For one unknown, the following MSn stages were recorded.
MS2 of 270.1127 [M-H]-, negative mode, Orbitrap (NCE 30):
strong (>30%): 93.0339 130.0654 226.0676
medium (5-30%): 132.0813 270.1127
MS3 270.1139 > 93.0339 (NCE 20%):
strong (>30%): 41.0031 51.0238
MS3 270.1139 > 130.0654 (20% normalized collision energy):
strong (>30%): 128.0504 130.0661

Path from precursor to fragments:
C16H16NO3- -(C10H11NO2)-> C6H5O-
C16H16NO3- -(C7H8O3)-> C9H8N-
Suggest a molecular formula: C16H17NO3
Annotation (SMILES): Cc1ccoc1CN1CCc2c(cccc2C(=O)O)C1
